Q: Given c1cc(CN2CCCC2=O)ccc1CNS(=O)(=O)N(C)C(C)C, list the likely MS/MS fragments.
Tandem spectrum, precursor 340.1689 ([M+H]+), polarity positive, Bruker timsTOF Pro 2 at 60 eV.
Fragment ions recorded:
77.039:6 91.055:100 103.055:13 104.062:7 105.070:14 115.055:4 117.058:5 117.071:3 118.066:14 120.081:12 128.063:5 129.071:3 131.073:3 132.081:9 143.086:3 145.089:3 146.097:3 160.113:5 170.097:7 188.107:6
